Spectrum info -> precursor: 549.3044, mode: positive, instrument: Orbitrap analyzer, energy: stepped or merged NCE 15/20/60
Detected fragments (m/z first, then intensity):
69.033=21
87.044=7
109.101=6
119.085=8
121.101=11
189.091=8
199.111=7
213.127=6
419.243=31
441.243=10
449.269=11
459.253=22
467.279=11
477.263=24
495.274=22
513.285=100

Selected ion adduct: [M+H]+
Formula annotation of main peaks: 513.285 C30H41O7+; 495.274 C30H39O6+; 477.263 C30H37O5+; 467.279 C29H39O5+; 449.269 C29H37O4+; 419.243 C24H35O6+; 121.101 C9H13+; 69.033 C4H5O+
The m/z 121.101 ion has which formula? C9H13+
Can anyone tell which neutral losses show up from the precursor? H4O2 (two waters) to 513.285
What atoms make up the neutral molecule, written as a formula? C30H44O9
From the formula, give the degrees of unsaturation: 9
What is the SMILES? CC(CC(=O)CC(C)(O)C1CC(=O)C2(C)C3=C(C(=O)C(O)C12C)C1(C)CCC(O)C(C)(C)C1CC3O)C(=O)O
Exam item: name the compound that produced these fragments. 20-Hydroxylganoderic acid G
